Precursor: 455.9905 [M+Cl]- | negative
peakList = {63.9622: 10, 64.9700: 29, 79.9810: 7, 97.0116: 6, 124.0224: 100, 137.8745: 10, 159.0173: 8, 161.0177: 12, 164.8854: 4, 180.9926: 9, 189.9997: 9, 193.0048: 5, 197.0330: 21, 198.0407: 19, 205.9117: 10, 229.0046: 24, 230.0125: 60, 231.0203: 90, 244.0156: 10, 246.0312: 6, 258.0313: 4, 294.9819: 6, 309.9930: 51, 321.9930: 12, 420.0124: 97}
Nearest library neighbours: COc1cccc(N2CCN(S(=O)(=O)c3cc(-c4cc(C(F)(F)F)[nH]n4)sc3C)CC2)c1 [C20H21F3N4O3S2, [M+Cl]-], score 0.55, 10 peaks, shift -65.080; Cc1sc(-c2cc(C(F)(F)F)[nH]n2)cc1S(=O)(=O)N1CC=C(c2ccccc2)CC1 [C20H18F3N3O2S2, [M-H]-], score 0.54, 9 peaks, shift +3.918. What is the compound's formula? C15H14F3N3O2S3. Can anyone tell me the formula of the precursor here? C15H14ClF3N3O2S3-. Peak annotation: 79.9810 H2NO2S-; 64.9700 HO2S-; 63.9622 O2S-. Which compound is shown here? 2-METHYL-N-[2-(THIOPHEN-2-YL)ETHYL]-5-[5-(TRIFLUOROMETHYL)-1H-PYRAZOL-3-YL]THIOPHENE-3-SULFONAMIDE. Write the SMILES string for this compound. Cc1sc(-c2cc(C(F)(F)F)[nH]n2)cc1S(=O)(=O)NCCc1cccs1. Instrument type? Orbitrap ID-X, MSn scans merged into one pseudo-MS2. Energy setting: NCE 15/20/40/60 merged.
